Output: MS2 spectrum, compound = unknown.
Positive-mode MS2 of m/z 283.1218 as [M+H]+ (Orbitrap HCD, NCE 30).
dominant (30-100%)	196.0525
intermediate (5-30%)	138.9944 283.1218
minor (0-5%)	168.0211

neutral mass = 282.1135
precursor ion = C14H20ClN2O2+
formula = C14H19ClN2O2
rdbe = 6
groups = amide, tertiary amine, benzene ring, morpholine, aryl chloride
smiles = O=C(NCCCN1CCOCC1)c1ccc(Cl)cc1
name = Eprobemide
